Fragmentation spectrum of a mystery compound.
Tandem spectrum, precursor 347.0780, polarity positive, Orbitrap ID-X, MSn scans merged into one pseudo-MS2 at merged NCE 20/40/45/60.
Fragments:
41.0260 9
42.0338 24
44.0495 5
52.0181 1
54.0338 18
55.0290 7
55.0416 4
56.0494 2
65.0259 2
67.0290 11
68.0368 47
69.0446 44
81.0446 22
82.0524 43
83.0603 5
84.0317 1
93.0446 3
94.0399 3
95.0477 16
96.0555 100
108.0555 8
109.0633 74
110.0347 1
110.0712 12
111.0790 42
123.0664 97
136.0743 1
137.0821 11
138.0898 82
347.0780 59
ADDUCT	[M+H]+
FORMULA	C13H13F3N4O2S
GROUPS	sulfonamide, benzene ring, pyrimidine, trifluoromethyl
SMILES	c1ccc(C(F)(F)F)cc1S(=O)(=O)Nc1cnc(N(C)C)nc1
